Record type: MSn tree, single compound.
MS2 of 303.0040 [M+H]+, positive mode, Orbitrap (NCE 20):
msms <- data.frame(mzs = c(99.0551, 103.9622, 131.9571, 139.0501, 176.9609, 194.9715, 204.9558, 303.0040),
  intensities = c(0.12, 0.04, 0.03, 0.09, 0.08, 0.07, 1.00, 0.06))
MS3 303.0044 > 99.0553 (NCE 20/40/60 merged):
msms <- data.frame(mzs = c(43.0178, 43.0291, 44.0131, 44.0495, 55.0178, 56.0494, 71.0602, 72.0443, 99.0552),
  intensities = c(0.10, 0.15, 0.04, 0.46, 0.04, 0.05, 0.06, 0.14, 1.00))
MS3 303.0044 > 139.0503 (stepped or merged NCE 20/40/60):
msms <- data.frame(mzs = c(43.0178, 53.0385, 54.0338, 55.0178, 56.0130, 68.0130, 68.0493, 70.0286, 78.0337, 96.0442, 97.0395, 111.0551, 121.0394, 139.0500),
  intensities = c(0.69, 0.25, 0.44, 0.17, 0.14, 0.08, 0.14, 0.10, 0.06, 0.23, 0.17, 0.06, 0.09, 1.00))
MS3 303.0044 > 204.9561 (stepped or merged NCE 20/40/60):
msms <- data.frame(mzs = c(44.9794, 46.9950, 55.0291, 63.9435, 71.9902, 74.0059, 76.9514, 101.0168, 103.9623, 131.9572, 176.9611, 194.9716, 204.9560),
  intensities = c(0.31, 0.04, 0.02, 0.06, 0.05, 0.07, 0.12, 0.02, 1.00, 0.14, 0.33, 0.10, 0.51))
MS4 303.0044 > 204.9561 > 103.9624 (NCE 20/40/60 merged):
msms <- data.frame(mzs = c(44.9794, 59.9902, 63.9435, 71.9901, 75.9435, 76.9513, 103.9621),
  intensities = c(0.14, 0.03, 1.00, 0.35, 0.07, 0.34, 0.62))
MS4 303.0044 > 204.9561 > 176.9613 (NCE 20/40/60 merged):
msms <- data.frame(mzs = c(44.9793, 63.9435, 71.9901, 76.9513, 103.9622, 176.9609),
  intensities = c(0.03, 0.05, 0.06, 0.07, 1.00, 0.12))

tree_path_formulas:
C9H11N4O2S3+ -(C5H4N2OS3)-> C4H7N2O+
C9H11N4O2S3+ -(C3H4N2S3)-> C6H7N2O2+
C9H11N4O2S3+ -(C4H6N2O)-> C5H5N2OS3+ -(CO)-> C4H5N2S3+
Question: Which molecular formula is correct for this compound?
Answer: C9H10N4O2S3
Question: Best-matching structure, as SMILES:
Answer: CSc1nsc(SCC(=O)Nc2cc(C)on2)n1
